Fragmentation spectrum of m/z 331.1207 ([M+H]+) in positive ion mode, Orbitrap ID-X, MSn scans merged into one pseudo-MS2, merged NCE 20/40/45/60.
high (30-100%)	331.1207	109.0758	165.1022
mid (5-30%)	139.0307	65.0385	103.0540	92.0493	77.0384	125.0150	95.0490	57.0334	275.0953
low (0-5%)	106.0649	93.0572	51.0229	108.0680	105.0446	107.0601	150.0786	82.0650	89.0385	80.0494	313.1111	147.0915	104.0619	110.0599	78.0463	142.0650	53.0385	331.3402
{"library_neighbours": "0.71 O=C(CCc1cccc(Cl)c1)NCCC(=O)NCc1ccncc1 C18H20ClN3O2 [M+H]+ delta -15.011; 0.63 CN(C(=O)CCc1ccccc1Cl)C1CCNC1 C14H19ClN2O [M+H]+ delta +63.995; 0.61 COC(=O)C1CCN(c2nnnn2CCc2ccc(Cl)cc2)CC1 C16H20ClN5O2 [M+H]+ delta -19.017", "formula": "C18H19ClN2O2", "fragments": "165.1022 C9H13N2O+; 139.0307 C8H8Cl+; 109.0758 C6H9N2+", "groups": "amide; benzene ring; aryl chloride", "smiles": "CCC(=O)Nc1ccc(NC(=O)CCc2ccccc2Cl)cc1"}
